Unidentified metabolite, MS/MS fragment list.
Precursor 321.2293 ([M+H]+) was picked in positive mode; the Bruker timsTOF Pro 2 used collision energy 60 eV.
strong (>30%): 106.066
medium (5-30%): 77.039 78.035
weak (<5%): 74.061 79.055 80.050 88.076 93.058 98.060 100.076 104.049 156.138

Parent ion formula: C17H29N4O2+. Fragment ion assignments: 106.066 C7H8N+, 78.035 C5H4N+, 77.039 C6H5+. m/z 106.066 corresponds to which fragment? C7H8N+. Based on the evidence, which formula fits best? C17H28N4O2. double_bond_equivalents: 6. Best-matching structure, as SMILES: CC(C)CN1CCOC(CNC(=O)NCCc2ccncc2)C1.
